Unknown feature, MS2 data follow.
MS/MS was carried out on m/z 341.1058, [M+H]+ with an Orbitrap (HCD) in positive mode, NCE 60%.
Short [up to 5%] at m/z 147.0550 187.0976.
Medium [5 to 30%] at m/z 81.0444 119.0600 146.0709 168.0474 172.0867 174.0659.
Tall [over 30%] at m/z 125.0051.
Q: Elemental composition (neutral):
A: C17H16N4O2S
Q: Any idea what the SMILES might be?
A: Cc1csc(C(=O)NCCn2ccn3nc(-c4ccco4)cc23)c1
